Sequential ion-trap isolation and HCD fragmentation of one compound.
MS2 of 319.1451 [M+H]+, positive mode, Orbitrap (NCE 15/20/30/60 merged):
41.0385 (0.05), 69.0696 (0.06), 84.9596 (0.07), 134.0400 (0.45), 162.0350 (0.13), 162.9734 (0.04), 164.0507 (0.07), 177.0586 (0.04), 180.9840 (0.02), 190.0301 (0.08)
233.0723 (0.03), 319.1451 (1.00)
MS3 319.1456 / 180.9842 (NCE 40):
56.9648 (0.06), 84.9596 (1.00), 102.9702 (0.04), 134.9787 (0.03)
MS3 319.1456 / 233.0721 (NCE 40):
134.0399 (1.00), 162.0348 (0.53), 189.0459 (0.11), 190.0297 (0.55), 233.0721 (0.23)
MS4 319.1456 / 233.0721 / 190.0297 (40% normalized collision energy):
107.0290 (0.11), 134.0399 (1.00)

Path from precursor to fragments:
C17H20FN2O3+, minus C5H10O gives C12H10FN2O2+, minus C2H5N gives C10H5FNO2+
- Write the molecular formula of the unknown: C17H19FN2O3
- Resolved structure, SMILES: CCC1(C)COCCN1C(=O)c1cc(=O)[nH]c2ccc(F)cc12
